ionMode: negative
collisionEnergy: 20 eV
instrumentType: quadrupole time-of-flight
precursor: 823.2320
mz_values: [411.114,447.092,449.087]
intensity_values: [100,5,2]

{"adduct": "[2M-H]-", "formula": "C20H20N4O4S", "precursor_ion": "C40H39N8O8S2-"}
